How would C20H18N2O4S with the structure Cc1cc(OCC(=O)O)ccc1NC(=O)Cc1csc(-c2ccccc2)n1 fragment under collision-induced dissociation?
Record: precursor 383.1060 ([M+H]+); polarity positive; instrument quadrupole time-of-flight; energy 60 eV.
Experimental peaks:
[70.995, 100]
[72.991, 5]
[104.050, 83]
[122.060, 9]
[123.068, 10]
[147.027, 10]
[174.037, 92]
[182.082, 7]
Collision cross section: 197.1
